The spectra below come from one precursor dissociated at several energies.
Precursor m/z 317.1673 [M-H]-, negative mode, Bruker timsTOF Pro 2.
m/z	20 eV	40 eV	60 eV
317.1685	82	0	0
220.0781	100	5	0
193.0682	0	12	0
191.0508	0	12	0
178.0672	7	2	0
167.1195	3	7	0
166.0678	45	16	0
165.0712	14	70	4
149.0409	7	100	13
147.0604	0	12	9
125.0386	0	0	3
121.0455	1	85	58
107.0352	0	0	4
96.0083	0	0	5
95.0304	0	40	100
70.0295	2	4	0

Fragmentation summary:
166.0678 C9H9FNO-; 149.0409 C9H6FO-; 121.0455 C8H6F-; 95.0304 C6H4F-
Predicted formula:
C18H23FN2O2
What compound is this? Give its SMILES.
CCC(CC)c1cc(CNC(=O)CCc2ccc(F)cc2)on1
